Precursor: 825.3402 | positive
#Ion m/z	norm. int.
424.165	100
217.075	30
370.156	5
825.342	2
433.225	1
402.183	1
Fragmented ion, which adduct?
[2M+Na]+
If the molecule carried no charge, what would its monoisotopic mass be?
401.1751
Write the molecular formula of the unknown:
C21H24FN3O4
Top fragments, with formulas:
370.156 C20H21FN3O3+, 217.075 C10H11FN2NaO+
Propose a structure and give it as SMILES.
CCCc1c(C(=O)Nc2ccc(F)c(N3CCCC3=O)c2)[nH]c(C)c1C(=O)OC
MS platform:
Bruker timsTOF Pro 2
Which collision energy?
stepped 20/40/60 eV
CCS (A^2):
282.0
